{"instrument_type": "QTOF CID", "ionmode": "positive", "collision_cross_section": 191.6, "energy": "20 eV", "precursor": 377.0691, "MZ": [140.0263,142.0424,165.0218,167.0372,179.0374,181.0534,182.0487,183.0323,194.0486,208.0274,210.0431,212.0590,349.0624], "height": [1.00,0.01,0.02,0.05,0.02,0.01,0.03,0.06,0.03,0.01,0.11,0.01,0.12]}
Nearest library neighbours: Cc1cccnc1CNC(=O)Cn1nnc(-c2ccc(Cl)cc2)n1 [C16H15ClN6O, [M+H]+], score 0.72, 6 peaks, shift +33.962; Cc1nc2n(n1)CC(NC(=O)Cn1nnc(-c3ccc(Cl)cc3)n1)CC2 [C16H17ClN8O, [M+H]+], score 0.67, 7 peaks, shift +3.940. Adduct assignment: [M+H]+. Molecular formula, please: C16H14Cl2N6O. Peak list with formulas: 183.0323 C8H8ClN2O+, 167.0372 C8H8ClN2+, 140.0263 C7H7ClN+. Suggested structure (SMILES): CC(NC(=O)Cn1nnc(-c2ccc(Cl)cc2)n1)c1ccc(Cl)cn1.
